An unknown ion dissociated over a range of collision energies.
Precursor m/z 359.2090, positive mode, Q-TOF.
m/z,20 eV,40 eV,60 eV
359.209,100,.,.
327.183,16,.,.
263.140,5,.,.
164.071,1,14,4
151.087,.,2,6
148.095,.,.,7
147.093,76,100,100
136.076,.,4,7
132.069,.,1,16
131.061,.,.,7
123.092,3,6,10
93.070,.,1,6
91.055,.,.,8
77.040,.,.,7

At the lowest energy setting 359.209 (C19H27N4O3+) is the base peak; at the highest, 147.093 (C9H11N2+) is.
Precursor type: [M+H]+. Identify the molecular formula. C19H26N4O3. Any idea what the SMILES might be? COC1CC(c2nc(C)c(C)[nH]2)N(C(=O)c2cc(O)nc(C(C)C)c2)C1.
